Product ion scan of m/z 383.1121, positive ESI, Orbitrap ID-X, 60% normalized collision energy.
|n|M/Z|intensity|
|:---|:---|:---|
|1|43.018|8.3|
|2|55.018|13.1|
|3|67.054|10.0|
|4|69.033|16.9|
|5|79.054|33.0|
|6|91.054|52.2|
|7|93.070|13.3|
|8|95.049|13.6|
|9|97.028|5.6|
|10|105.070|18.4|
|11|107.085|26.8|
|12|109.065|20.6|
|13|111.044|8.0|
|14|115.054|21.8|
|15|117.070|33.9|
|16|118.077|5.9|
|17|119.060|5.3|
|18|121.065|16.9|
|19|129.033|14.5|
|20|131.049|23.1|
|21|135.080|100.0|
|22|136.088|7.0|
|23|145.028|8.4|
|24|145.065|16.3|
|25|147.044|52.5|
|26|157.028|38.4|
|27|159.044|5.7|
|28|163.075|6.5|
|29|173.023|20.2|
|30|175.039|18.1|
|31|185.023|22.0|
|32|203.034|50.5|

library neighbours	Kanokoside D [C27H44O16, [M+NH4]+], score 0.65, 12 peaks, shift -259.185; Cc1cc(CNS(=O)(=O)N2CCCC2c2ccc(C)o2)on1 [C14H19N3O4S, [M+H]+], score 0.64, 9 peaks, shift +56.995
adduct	[M+H]+
neutral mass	382.1053
candidate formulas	C21H18O7 (-1.1 ppm), C12H24ClFO10 (+1.6 ppm), C20H13F3N4O (+1.8 ppm), C21H22Cl2F2 (-4.8 ppm); 83 CHNOPSFCl formulas within 5 ppm
formula	C21H18O7
class	Phenylpropanoids and polyketides > Coumarins and derivatives > Furanocoumarins
smiles	c1(OCC2OC2(C)CC2C=C(C)C(=O)O2)c2occc2cc2ccc(=O)oc12
name	2',3'-Epoxyindicolactone
